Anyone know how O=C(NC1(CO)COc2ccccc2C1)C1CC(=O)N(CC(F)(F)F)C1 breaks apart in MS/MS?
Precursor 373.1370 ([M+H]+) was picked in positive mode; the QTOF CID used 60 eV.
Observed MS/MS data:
mz,intensity,formula
145.065,100,
105.070,86,
107.050,84,C7H7O+
115.055,72,C9H7+
117.070,65,C9H9+
133.065,56,C9H9O+
112.037,44,C3H5F3N+
91.055,34,C7H7+
77.039,32,C6H5+
92.031,26,C3H4F2N+
79.054,26,C6H7+
127.055,25,
CCS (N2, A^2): 173.7
